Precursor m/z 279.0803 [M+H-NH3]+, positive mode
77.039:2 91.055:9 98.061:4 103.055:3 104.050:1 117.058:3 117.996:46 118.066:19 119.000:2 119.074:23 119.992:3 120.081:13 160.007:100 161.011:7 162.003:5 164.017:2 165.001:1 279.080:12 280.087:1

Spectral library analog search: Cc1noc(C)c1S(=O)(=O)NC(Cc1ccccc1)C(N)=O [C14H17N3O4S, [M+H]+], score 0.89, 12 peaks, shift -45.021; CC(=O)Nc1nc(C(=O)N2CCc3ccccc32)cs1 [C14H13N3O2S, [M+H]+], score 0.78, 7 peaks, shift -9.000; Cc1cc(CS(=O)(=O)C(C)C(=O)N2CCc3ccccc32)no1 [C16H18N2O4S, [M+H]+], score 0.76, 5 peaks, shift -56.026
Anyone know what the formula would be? C13H17N3O3S
Precursor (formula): C13H15N2O3S+
Can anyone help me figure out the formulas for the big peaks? 162.003 C8H4NOS+, 160.007 C5H6NO3S+, 120.081 C8H10N+, 119.074 C8H9N+, 118.066 C8H8N+, 117.996 C3H4NO2S+, 98.061 C5H8NO+, 91.055 C7H7+
Any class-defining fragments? 91.055 = benzyl/tropylium
What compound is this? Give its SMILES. Cc1noc(C)c1S(=O)(=O)NCC(N)c1ccccc1
Instrument: Bruker timsTOF Pro 2
Collision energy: 20/40/60 eV combined
CCS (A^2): 157.1
